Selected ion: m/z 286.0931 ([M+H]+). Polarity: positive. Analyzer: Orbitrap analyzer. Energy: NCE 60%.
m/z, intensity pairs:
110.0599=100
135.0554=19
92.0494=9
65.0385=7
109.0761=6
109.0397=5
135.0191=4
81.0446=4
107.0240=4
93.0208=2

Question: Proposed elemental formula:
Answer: C13H11N5O3
Question: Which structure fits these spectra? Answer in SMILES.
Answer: O=C(NCc1ccccn1)Nc1nnc(-c2ccco2)o1
